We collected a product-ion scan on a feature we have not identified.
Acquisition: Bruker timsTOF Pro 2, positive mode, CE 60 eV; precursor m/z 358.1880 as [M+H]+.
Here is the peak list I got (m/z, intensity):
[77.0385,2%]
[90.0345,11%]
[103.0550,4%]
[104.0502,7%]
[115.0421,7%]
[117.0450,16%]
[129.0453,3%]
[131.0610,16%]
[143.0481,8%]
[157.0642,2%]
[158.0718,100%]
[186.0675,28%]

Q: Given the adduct [M+H]+, what is the neutral mass? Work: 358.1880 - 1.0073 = 357.1807 Da.
Against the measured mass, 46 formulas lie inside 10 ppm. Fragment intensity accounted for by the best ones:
C18H23N5O3 +1.8 ppm, 100%
C16H25F2N5S +2.4 ppm, 86%
C16H20FN9 -5.2 ppm, 86%
C18H23F4N3 -5.8 ppm, 86%
Anyone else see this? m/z 186.0675 fits C10H8N3O+ from C18H23N5O3 but nothing from C16H20FN9.
Best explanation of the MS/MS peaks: C18H23N5O3 (+1.8 ppm, RDBE 10).
Proposed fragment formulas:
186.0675 C10H8N3O+, loss of C8H16N2O2
158.0718 C9H8N3+, loss of C9H16N2O3
131.0610 C8H7N2+, loss of C10H17N3O3
117.0450 C7H5N2+, loss of C11H19N3O3
90.0345 C6H4N+, loss of C12H20N4O3
Product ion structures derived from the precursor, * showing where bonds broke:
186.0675 *C(=O)c1ccc(-c2ncn(C)n2)cc1
158.0718 *c1ccc(-c2ncn(C)n2)cc1
Verdict: COCCN1CCCN(C(=O)c2ccc(-c3ncn(C)n3)cc2)CC1=O (formula C18H23N5O3).
